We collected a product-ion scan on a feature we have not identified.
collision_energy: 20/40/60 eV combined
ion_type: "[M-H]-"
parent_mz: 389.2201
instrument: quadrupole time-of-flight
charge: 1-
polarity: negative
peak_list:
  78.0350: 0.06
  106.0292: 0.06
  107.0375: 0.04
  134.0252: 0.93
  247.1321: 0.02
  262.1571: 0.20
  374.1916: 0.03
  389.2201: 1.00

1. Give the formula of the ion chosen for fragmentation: C20H29N4O4-
2. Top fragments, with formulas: 262.1571 C14H20N3O2-, 134.0252 C7H4NO2-, 106.0292 C6H4NO-, 78.0350 C5H4N-
3. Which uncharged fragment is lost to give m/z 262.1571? C6H9NO2
4. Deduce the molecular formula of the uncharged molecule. C20H30N4O4
5. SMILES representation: COc1ccc(NC(=O)C(C)N2CCN(C(=O)CN3CCOCC3)CC2)cc1
